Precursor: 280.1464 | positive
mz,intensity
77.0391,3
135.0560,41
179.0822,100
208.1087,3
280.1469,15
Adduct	[M+H]+
Formula	C14H18FN3O2
Name	rac-1-[(5R,7S)-5,7-dimethyl-1H,4H,5H,7H-pyrano[3,4-c]pyrazole-3-carbonyl]-5-fluoro-1,2,3,6-tetrahydropyridine
Smiles	CC1Cc2c(C(=O)N3CCC=C(F)C3)n[nH]c2C(C)O1
Instrument	Bruker timsTOF Pro 2
Collision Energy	stepped 20/40/60 eV
Ccs	163.2
